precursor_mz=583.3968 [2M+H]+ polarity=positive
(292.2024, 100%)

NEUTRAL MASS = 291.1947
FORMULA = C16H25N3O2
FRAGMENTS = 292.2024 C16H26N3O2+
INSTRUMENT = Bruker timsTOF Pro 2
COLLISION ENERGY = 20 eV
CCS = 248.5
